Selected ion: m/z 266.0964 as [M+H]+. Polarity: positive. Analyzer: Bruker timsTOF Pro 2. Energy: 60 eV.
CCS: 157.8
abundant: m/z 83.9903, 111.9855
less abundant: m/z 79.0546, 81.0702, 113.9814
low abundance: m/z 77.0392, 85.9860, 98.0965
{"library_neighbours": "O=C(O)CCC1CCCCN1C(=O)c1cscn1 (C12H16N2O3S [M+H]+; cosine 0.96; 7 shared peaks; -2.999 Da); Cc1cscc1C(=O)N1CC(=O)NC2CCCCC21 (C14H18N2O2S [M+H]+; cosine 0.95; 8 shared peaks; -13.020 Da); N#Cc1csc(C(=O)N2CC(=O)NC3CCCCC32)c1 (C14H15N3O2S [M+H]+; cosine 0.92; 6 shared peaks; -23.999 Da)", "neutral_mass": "265.0885", "candidate_formulas": "C6H14F3N3O5 (+2.1 ppm), C12H15N3O2S (+2.4 ppm), C9H14ClF2N5 (-5.5 ppm), C14H16ClNO2 (+8.2 ppm); 23 CHNOPSFCl formulas within 10 ppm", "formula": "C12H15N3O2S", "name": "4-(1,3-thiazole-4-carbonyl)-decahydroquinoxalin-2-one", "smiles": "O=C1CN(C(=O)c2cscn2)C2CCCCC2N1"}
